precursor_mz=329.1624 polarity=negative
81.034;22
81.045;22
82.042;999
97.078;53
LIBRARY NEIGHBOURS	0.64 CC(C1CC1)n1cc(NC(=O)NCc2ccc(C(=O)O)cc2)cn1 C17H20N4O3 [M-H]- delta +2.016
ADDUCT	[M-H]-
CANDIDATE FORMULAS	C12H25F3N4OS (-1.3 ppm), C17H22N4O3 (+1.5 ppm), C17H30O2S2 (+2.9 ppm), C10H27N4O6P (+8.6 ppm); 39 CHNOPSFCl formulas within 10 ppm
FORMULA	C17H22N4O3
FRAGMENTS	82.042 C3H4N3-
RDBE	9
SMILES	CC(C)Cn1ncnc1CN1CCOc2ccccc2C1C(=O)O
INSTRUMENT	Bruker timsTOF Pro 2
COLLISION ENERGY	60 eV
CCS	176.7
